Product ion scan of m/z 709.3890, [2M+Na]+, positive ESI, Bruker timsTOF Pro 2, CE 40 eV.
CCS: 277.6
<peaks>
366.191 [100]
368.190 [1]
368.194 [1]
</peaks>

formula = C18H25N5O2
fragments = 366.191 C18H25N5NaO2+
